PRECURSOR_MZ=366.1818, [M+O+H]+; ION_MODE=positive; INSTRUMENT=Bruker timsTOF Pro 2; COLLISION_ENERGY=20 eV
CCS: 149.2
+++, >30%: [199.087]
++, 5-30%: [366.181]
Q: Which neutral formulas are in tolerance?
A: C21H23N3O2 (+1.7 ppm), C16H24ClN7 (+4.1 ppm), C19H22F3N3 (+8.7 ppm), C26H23N (-9.9 ppm), C13H24FN5O5 (+9.9 ppm); 41 CHNOPSFCl formulas within 10 ppm
Q: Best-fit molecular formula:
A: C21H23N3O2
Q: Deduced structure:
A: Cc1cc(C)n(-c2ccc(C(=O)N3CCCC3c3ccc(C)o3)cc2)n1
